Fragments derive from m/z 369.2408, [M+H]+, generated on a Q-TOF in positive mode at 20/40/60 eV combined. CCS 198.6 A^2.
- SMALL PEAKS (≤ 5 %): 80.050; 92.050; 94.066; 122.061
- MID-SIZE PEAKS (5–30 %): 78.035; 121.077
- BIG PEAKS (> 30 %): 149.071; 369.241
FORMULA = C20H28N6O
GROUPS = amide; aniline nitrogen; pyridine; piperazine; pyrimidine
SMILES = c1cnc(N(C)C)c(C(=O)N2CCN(c3cc(C)nc(C(C)C)n3)CC2)c1
NAME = N,N-dimethyl-3-{4-[6-methyl-2-(propan-2-yl)pyrimidin-4-yl]piperazine-1-carbonyl}pyridin-2-amine
